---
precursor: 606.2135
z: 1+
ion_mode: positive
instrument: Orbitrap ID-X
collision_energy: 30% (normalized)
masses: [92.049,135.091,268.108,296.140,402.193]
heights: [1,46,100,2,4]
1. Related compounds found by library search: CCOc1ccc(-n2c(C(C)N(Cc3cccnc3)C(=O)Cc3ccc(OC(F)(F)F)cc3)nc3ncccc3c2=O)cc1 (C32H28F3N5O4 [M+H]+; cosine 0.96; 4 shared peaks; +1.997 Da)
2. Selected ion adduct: [M+H]+
3. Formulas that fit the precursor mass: C18H36FN9O9S2 (+0.1 ppm), C16H37ClFN7O14 (-1.5 ppm), C32H27F4N5O3 (+2.0 ppm), C33H35NO8S (-3.5 ppm), C25H43Cl2F2N3O3S2 (-4.7 ppm); 338 CHNOPSFCl formulas within 5 ppm
4. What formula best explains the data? C32H27F4N5O3
5. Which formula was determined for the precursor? C32H28F4N5O3+
6. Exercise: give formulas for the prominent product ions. 402.193 C23H24N5O2+; 268.108 C15H14N3O2+; 135.091 C8H11N2+
7. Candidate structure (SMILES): CCOc1ccc(-n2c(C(C)N(Cc3cccnc3)C(=O)Cc3ccc(F)c(C(F)(F)F)c3)nc3ncccc3c2=O)cc1
